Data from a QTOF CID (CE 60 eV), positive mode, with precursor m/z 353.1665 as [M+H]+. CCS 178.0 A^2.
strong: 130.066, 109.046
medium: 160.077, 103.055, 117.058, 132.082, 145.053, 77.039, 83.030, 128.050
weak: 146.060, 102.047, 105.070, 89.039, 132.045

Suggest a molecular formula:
C21H21FN2O2
Give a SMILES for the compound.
C(=O)(Cc1c[nH]c2cccc(OC)c12)N(Cc1ccccc1F)C1CC1
